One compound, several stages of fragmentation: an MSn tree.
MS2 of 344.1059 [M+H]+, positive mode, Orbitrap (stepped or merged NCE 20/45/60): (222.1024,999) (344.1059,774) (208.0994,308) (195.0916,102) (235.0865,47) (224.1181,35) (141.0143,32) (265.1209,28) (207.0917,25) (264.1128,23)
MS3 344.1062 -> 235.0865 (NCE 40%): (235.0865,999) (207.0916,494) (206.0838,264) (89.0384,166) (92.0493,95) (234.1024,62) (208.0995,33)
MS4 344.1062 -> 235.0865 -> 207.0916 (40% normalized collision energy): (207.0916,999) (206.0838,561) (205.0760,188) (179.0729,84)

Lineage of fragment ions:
C17H18N3O3S+ -(C2H7NO2S)-> C15H11N2O+ -(CO)-> C14H11N2+
FORMULA	C17H17N3O3S
SMILES	CS(=O)(=O)CC(=O)NCc1ccc(-n2cnc3ccccc32)cc1
